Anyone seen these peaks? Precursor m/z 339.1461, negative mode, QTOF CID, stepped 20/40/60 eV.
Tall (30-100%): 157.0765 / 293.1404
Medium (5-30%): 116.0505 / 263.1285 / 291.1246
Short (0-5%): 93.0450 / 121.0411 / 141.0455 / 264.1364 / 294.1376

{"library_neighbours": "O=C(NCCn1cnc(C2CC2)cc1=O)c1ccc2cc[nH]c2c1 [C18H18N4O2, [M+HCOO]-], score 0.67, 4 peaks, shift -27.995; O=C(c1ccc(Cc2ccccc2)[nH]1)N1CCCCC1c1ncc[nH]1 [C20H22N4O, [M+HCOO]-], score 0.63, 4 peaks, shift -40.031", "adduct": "[M+HCOO]-", "neutral_mass": "294.1481", "formula": "C17H18N4O", "fragments": "293.1404 C17H17N4O-, 263.1285 C16H15N4-, 157.0765 C10H9N2-, 141.0455 C9H5N2-, 93.0450 C5H5N2-", "groups": "alcohol; benzene ring; pyridine; pyrazole", "name": "(3-{[(3-methyl-1-phenyl-1H-pyrazol-4-yl)methyl]amino}pyridin-4-yl)methanol", "smiles": "c1ccc(-n2cc(CNc3cnccc3CO)c(C)n2)cc1"}
